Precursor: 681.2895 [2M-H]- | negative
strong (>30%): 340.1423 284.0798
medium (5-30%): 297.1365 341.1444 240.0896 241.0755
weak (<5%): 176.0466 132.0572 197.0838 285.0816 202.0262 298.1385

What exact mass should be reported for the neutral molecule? 341.1488
So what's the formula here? C17H19N5O3
Peak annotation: 340.1423 C17H18N5O3-; 284.0798 C13H10N5O3-; 240.0896 C12H10N5O-
Sum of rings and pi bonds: 11
Please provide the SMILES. Cc1cc(C(=O)Nc2cccc(-c3noc(=O)[nH]3)c2)nn1C(C)(C)C
Best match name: 1-tert-butyl-5-methyl-N-[3-(5-oxo-4,5-dihydro-1,2,4-oxadiazol-3-yl)phenyl]-1H-pyrazole-3-carboxamide
Instrument: Bruker timsTOF Pro 2
Collision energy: 60 eV
Collision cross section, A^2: 259.4
